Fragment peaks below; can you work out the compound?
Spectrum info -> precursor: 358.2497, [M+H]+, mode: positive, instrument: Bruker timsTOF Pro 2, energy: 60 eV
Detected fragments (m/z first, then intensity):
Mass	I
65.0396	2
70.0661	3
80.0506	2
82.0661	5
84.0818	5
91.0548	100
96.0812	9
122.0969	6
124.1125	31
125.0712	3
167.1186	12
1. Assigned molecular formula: C21H31N3O2
2. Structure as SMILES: O=C(NC1CCN(C2CC2)CC1)N1CCC(OCc2ccccc2)CC1
